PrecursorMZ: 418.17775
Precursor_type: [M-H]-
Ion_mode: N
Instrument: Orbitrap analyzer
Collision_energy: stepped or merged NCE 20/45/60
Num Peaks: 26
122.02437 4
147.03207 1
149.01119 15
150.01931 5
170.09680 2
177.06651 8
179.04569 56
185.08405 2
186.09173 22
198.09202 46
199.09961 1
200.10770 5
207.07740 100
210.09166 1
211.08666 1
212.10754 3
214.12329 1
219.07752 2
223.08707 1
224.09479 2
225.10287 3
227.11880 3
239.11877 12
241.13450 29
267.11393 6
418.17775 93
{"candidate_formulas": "C17H30F4NO4P (+0.4 ppm), C24H25N3O4 (+1.2 ppm), C12H28F3N9S2 (-2.6 ppm), C19H34ClN3OS2 (+4.4 ppm), C11H30ClN9O4S (+4.8 ppm); 62 CHNOPSFCl formulas within 5 ppm", "formula": "C24H25N3O4", "groups": "amide; tertiary amine; benzene ring; pyridine", "smiles": "Cc1cc(C)c2[nH]c3c(c(=O)c2c1)CN(CC(=O)Nc1ccc2c(c1)OCCO2)CC3"}
